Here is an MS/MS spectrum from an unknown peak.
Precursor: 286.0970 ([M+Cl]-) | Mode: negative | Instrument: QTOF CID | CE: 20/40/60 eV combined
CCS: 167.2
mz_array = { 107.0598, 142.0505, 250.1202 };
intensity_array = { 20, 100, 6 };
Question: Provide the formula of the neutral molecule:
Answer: C12H17N3O3
Question: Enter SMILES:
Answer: Cc1cc(NC(=O)NC2(CO)CCOC2)ccn1
